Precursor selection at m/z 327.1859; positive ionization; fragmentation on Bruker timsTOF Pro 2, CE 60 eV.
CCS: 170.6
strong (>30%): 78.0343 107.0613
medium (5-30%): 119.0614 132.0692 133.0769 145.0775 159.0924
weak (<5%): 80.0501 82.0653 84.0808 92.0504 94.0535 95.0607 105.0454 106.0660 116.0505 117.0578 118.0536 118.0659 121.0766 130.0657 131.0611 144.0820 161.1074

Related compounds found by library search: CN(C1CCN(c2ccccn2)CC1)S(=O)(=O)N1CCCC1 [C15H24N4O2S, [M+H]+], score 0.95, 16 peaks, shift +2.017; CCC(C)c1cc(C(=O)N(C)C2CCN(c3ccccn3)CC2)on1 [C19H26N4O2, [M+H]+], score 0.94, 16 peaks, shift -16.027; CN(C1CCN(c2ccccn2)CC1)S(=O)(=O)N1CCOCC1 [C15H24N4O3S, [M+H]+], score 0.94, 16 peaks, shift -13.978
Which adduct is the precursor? [M+H]+
Formula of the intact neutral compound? C15H26N4O2S
Top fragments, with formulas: 133.0769 C8H9N2+; 107.0613 C6H7N2+; 78.0343 C5H4N+
Enter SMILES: CCN(CC)S(=O)(=O)N(C)C1CCN(c2ccccn2)CC1
